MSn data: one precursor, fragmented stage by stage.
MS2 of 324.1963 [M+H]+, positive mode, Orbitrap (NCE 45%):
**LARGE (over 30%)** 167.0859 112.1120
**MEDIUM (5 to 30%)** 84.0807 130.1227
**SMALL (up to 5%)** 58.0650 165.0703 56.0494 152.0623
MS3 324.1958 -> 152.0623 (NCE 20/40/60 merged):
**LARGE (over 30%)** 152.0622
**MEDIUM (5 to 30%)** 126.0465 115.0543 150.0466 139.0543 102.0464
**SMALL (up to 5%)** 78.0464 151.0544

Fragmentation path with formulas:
C21H26NO2+ -(C9H18NO2)-> C12H8+
1. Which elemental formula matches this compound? C21H25NO2
2. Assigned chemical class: Benzenoids > Benzene and substituted derivatives > Diphenylmethanes
3. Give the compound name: piperidolate
4. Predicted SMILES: CCN1CCCC(OC(=O)C(c2ccccc2)c2ccccc2)C1
